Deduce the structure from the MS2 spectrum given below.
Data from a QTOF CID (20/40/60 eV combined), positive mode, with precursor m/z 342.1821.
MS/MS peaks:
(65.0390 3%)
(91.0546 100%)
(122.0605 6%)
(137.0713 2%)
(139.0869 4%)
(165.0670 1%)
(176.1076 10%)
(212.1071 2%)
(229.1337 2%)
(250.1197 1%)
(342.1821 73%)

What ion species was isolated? [M+H]+
What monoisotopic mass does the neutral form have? 341.1739
Q: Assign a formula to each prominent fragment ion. 176.1076 C11H14NO+, 139.0869 C7H11N2O+, 122.0605 C7H8NO+, 91.0546 C7H7+
m/z 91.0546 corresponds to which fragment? C7H7+
Neutral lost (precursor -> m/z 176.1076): C8H10N2O2
Molecular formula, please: C19H23N3O3
Functional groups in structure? amide, methoxy, tertiary amine, benzene ring, pyridine, morpholine
Annotated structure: COc1cccc(CNC(=O)C2CN(Cc3ccccc3)CCO2)n1
